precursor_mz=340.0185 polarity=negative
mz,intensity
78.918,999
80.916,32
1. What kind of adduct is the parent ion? [M-H]-
2. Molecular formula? C14H16BrNO4
3. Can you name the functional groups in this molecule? carboxylic acid; amide; methoxy; benzene ring; piperidine; aryl bromide
4. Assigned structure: COc1ccc(Br)c(C(=O)N2CCCCC2C(=O)O)c1
5. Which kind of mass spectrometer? Bruker timsTOF Pro 2
6. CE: 40 eV
7. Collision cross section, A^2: 165.7
